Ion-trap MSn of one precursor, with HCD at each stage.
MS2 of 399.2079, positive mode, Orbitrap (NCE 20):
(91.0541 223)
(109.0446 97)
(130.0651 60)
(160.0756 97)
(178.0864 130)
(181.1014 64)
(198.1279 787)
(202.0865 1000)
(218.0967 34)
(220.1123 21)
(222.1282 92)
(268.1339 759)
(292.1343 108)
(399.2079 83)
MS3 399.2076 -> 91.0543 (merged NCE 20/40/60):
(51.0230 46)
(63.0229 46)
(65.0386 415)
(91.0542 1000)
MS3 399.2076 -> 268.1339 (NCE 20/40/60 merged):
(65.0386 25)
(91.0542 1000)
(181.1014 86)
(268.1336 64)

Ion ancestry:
C26H27N2O2+ -(C19H20N2O2)-> C7H7+
C26H27N2O2+ -(C9H9N)-> C17H18NO2+
Adduct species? [M+H]+
Write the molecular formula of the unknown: C26H26N2O2
Proper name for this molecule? TRPM8 antagonist 2
Report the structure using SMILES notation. COC(=O)C(Cc1c[nH]c2ccccc12)N(Cc1ccccc1)Cc1ccccc1
